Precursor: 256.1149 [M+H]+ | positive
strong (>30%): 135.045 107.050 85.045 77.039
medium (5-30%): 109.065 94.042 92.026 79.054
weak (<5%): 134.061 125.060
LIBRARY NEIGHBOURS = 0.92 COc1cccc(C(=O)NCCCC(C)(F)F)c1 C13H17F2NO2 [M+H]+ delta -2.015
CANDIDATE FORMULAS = C13H15F2NO2 (+2.1 ppm), C13H18FNOS (-6.6 ppm), C9H22NO3PS (+7.1 ppm); 15 CHNOPSFCl formulas within 10 ppm
FORMULA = C13H15F2NO2
SMILES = COc1cccc(C(=O)NCC2CC(F)(F)C2)c1
INSTRUMENT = Bruker timsTOF Pro 2
COLLISION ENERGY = 40 eV
CCS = 156.0
